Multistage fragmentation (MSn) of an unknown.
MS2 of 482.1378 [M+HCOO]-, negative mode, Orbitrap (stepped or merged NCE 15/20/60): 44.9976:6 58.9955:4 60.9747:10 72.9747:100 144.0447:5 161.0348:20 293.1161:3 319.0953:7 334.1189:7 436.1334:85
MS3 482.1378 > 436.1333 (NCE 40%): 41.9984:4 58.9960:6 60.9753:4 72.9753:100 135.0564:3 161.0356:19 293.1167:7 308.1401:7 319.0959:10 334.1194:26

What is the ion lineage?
C24H24N3O6S- -(CH2O2)-> C23H22N3O4S-
Formula	C23H23N3O4S
Name	N-(4-{[2-(5-METHOXY-1H-INDOL-3-YL)ETHYL]CARBAMOYL}PHENYL)-5,6-DIHYDRO-1,4-OXATHIINE-2-CARBOXAMIDE
Smiles	COc1ccc2[nH]cc(CCNC(=O)c3ccc(NC(=O)C4=CSCCO4)cc3)c2c1
